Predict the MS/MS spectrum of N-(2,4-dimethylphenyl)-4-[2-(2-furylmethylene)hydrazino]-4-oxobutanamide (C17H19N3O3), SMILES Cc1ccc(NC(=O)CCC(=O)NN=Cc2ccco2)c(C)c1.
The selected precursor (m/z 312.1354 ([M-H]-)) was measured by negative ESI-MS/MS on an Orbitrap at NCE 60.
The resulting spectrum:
data <- data.frame(mz = c(41.0027, 41.9980, 53.0027, 55.0183, 67.0295, 70.0291, 81.0452, 98.0241, 107.0244, 109.0401, 120.0812, 130.0654, 132.0810, 146.0603, 156.0810, 158.0600, 158.0965, 174.0915, 184.0758, 202.0863),
  intensity = c(4, 16, 4, 7, 3, 4, 64, 18, 4, 15, 50, 9, 5, 10, 76, 3, 4, 100, 7, 12),
  ann = c("C2HO-", "CNO-", "C3HO-", "C3H3O-", "C3H3N2-", "C3H4NO-", "C4H5N2-", "C4H4NO2-", "C5H3N2O-", "C5H5N2O-", "C8H10N-", "C9H8N-", "C9H10N-", "C9H8NO-", "C11H10N-", "C10H8NO-", "C11H12N-", "C11H12NO-", "C12H10NO-", "C12H12NO2-"))
